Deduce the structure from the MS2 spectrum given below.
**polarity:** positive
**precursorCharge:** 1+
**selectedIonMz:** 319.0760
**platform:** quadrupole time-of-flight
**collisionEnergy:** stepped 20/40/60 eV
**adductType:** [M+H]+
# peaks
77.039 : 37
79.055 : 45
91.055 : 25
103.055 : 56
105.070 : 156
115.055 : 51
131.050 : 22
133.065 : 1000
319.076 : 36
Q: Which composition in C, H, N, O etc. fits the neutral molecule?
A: C15H14N2O4S
Q: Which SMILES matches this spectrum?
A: O=C(O)c1csc(CNC(=O)C2OCCc3ccccc32)n1
Q: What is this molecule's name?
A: 2-{[(3,4-dihydro-1H-2-benzopyran-1-yl)formamido]methyl}-1,3-thiazole-4-carboxylic acid
